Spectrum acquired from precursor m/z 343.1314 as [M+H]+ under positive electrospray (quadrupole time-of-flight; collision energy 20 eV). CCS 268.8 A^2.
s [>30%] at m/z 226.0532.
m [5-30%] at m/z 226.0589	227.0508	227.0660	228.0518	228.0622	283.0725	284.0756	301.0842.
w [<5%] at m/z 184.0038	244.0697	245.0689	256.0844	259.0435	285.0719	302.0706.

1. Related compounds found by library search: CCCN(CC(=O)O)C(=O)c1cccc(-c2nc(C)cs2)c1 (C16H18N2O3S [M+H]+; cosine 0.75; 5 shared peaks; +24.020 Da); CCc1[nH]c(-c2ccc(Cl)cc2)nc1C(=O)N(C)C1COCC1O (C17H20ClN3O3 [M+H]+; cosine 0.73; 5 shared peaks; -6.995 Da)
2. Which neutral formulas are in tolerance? C14H24ClFO6 (-1.2 ppm), C15H22N2O5S (-2.4 ppm), C13H21F3N2O3S (+4.8 ppm), C14H22F3O4P (+9.8 ppm); 73 CHNOPSFCl formulas within 10 ppm
3. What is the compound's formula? C15H22N2O5S
4. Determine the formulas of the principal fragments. 301.0842 C12H17N2O5S+; 226.0532 C10H12NO3S+
5. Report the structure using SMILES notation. CC(C)NS(=O)(=O)c1cccc(C(=O)NCC(=O)OC(C)C)c1
6. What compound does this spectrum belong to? propan-2-yl 2-({3-[(propan-2-yl)sulfamoyl]phenyl}formamido)acetate
